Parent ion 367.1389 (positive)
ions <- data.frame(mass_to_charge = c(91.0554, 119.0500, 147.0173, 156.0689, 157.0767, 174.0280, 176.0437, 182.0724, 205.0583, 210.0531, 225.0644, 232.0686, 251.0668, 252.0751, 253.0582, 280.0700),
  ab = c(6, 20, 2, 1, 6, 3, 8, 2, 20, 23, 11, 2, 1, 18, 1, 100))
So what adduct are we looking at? [M+H]+
Which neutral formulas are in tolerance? C17H17F3N4O2 (+3.4 ppm), C15H26O8S (-8.8 ppm), C18H29Cl2FS (-9.5 ppm); 101 CHNOPSFCl formulas within 10 ppm
Deduce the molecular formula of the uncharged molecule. C17H17F3N4O2
Fragment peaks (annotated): 280.0700 C13H9F3N3O+, 252.0751 C12H9F3N3+, 176.0437 C6H5F3N3+, 174.0280 C6H3F3N3+
Output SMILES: O=C(c1cccc(CNc2nccc(C(F)(F)F)n2)c1)N1CCOCC1
MS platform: Bruker timsTOF Pro 2
CE: 40 eV
CCS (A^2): 178.2
